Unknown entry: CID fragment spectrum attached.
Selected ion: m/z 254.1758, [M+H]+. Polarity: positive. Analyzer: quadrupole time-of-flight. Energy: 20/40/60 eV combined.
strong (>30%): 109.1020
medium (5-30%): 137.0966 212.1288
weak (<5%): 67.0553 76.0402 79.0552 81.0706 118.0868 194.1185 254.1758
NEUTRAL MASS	253.1678
PRECURSOR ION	C14H24NO3+
FRAGMENTS	212.1288 C11H18NO3+, 194.1185 C11H16NO2+, 137.0966 C9H13O+, 118.0868 C5H12NO2+, 109.1020 C8H13+
NEUTRAL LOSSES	C3H6 (propene) to 212.1288
FORMULA	C14H23NO3
RDBE	4
GROUPS	ester; amide
SMILES	CC(C)OC(=O)CNC(=O)C1CC2CCC1CC2
